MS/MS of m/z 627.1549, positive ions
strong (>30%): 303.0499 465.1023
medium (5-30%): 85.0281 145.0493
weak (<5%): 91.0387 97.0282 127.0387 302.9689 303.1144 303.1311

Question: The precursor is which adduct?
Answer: [M+H]+
Question: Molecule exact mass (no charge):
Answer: 626.1483
Question: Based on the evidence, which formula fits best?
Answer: C27H30O17
Question: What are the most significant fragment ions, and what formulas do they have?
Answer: 465.1023 C21H21O12+, 303.0499 C15H11O7+, 145.0493 C6H9O4+
Question: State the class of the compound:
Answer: Flavonoid glycosides
Question: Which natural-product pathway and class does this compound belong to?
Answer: Shikimates and Phenylpropanoids > Flavonoids
Question: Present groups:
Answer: phenol; alcohol; glycoside; benzene ring
Question: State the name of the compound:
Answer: Quercetin 3,4'-diglucoside
Question: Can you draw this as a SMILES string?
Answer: c1(O)cc(O)c2c(=O)c(OC3OC(CO)C(O)C(O)C3O)c(-c3ccc(OC4OC(CO)C(O)C(O)C4O)c(O)c3)oc2c1
Question: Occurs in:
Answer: Crocus antalyensis, Allium cepa, among others
Question: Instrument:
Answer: Orbitrap ID-X
Question: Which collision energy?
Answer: NCE 20%
